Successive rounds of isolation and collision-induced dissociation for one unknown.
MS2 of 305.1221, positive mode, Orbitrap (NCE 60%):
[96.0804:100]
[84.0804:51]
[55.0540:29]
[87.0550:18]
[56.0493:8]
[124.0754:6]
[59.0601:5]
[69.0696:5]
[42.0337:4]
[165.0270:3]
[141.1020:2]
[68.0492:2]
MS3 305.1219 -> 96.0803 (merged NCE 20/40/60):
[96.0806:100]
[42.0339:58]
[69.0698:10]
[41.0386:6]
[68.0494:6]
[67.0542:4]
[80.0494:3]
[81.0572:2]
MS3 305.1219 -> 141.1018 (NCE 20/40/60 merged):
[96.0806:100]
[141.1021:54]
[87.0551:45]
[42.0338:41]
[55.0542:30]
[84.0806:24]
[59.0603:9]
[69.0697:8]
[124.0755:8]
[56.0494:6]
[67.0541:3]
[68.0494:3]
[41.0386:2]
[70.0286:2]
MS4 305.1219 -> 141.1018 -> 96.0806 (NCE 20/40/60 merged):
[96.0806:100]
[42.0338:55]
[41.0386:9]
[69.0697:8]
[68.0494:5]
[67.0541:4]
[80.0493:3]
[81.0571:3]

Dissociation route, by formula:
C12H16F3N4O2+ -(C6H6F3N3O2)-> C6H10N+
C12H16F3N4O2+ -(C5H3F3N2O)-> C7H13N2O+ -(CH3NO)-> C6H10N+
Ionized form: [M+H]+
Which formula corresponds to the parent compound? C12H15F3N4O2
Putative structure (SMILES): NC(=O)CN1CCC(Oc2nccc(C(F)(F)F)n2)CC1
